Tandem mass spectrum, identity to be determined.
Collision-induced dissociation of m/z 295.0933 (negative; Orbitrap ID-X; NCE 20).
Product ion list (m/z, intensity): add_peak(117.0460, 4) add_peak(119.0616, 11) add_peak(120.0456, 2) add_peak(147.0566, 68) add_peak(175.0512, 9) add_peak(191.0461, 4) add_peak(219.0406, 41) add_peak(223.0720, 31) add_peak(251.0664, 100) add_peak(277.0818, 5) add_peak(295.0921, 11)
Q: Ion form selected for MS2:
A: [M-H]-
Q: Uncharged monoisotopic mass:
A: 296.1008
Q: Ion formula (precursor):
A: C13H15N2O6-
Q: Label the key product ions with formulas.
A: 277.0818 C13H13N2O5-; 251.0664 C11H11N2O5-; 223.0720 C10H11N2O4-; 219.0406 C10H7N2O4-; 175.0512 C9H7N2O2-; 147.0566 C8H7N2O-; 119.0616 C7H7N2-; 117.0460 C7H5N2-
Q: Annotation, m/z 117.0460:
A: C7H5N2-
Q: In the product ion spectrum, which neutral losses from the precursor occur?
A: H2O (water) to 277.0818
Q: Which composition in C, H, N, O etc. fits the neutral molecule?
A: C13H16N2O6
Q: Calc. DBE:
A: 7
Q: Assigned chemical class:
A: Benzenoids > Benzene and substituted derivatives > Benzoic acids and derivatives
Q: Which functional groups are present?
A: ester, amide, phenol, alcohol, methoxy, benzene ring
Q: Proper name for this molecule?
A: N--Formylantimycic acid methyl ester
Q: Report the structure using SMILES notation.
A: COC(=O)C(NC(=O)c1cccc(NC=O)c1O)C(C)O
